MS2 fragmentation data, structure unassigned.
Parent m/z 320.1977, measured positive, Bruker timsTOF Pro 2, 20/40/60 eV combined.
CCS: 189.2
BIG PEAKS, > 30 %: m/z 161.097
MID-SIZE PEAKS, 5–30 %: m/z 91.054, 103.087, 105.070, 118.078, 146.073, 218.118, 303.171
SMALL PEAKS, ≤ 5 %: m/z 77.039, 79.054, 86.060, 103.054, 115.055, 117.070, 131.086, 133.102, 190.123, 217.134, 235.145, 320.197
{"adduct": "[M+H]+", "formula": "C17H25N3O3", "smiles": "CC(CC(N)=O)NC(=O)CNC(=O)c1ccc(C(C)(C)C)cc1"}
